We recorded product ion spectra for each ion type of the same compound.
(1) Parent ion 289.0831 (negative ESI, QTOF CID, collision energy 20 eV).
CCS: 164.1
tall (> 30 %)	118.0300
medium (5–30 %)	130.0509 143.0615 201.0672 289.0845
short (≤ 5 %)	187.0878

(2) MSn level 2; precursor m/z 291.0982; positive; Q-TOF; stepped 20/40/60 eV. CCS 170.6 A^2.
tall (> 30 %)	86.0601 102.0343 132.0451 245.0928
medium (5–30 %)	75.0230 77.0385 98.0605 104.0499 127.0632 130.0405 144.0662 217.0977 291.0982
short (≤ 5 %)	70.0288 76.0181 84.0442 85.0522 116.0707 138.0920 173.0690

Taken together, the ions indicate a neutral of 290.0904 from 289.0831 as [M-H]-; 290.0909 from 291.0982 as [M+H]+.
formula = C14H14N2O5
fragments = from the [M-H]- precursor, 201.0672 C11H9N2O2-, 143.0615 C9H7N2-, 130.0509 C5H8NO3-, 118.0300 C7H4NO-
smiles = N#Cc1ccc(OCC(=O)N2CCOC(C(=O)O)C2)cc1
